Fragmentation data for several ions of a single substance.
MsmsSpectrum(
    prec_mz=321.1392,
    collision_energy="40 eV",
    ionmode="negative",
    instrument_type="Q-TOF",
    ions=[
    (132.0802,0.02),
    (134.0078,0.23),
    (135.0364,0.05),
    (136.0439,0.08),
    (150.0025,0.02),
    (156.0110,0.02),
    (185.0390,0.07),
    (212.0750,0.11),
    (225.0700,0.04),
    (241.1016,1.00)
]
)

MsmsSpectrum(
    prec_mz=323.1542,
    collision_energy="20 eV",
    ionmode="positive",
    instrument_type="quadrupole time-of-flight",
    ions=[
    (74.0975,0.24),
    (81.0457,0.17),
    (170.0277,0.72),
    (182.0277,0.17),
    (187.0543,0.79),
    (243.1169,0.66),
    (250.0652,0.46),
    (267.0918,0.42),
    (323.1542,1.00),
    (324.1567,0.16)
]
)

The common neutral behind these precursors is 322.1465 from 321.1392 as [M-H]-; 322.1469 from 323.1542 as [M+H]+.
formula	C15H22N4O2S
fragments	from the [M+H]+ precursor, 267.0918 C11H15N4O2S+; 250.0652 C11H12N3O2S+; 243.1169 C11H19N2O2S+; 170.0277 C7H8NO2S+; 74.0975 C4H12N+
smiles	CC(C)(C)NS(=O)(=O)c1ccccc1CNCc1ncc[nH]1
